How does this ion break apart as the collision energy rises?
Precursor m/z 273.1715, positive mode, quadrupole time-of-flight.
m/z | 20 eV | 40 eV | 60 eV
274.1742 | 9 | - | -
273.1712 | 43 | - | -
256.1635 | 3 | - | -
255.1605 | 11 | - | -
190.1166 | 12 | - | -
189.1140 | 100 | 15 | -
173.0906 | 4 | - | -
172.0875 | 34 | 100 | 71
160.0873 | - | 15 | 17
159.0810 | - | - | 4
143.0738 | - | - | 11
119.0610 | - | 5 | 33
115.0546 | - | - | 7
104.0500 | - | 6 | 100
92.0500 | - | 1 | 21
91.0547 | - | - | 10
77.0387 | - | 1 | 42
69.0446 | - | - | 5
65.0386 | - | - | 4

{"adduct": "[M+H]+", "formula": "C15H20N4O", "smiles": "CC(C)CC(=O)NCCc1nc(-c2ccccc2)n[nH]1"}
